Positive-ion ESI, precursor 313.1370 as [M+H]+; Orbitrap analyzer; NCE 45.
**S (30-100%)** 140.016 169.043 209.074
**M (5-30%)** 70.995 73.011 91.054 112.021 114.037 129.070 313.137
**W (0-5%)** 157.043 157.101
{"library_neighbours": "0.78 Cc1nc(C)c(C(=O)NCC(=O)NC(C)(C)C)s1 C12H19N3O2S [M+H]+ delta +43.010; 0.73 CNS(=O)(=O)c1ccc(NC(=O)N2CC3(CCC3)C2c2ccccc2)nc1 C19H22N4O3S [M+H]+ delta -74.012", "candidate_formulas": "C12H19F3N2O4 (+0.1 ppm), C18H20N2OS (+0.3 ppm), C13H23F2O4P (-1.5 ppm), C17H22ClFO2 (+1.6 ppm), C15H18F6 (-5.0 ppm); 17 CHNOPSFCl formulas within 5 ppm", "formula": "C18H20N2OS", "smiles": "Cc1nc(C)c(C(=O)N2CC3(CC(c4ccccc4)C3)C2)s1"}
